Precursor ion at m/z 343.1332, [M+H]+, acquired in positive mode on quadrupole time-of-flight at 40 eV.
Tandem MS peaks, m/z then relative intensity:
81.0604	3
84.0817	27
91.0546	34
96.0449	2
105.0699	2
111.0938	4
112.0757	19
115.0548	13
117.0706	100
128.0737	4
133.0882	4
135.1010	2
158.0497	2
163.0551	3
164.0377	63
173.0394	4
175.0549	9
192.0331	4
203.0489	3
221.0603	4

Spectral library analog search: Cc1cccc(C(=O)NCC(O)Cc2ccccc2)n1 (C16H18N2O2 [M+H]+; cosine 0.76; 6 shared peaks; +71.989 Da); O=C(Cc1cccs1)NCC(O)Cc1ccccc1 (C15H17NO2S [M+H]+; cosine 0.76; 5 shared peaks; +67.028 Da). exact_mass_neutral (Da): 342.1249. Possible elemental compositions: C15H22N2O5S (+2.9 ppm), C9H23N6O4PS (+5.9 ppm), C15H29Cl2O2P (-6.7 ppm); 73 CHNOPSFCl formulas within 10 ppm. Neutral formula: C15H22N2O5S. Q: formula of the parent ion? C15H23N2O5S+. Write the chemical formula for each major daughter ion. 164.0377 C5H10NO3S+, 117.0706 C9H9+, 91.0546 C7H7+. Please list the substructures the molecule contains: carboxylic acid, alcohol, sulfonamide, benzene ring, piperidine. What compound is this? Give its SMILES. O=C(O)C1CCCN(S(=O)(=O)NCC(O)Cc2ccccc2)C1.
